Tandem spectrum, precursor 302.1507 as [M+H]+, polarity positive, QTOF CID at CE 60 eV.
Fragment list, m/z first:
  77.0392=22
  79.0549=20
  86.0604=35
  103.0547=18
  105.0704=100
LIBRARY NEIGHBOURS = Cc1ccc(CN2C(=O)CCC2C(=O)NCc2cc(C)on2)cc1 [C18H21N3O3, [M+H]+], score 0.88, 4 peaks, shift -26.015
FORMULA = C16H19N3O3
DIAGNOSTIC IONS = 77.0392 = phenyl
SMILES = C1(c2nc(C)no2)COCCN1C(=O)Cc1cccc(C)c1
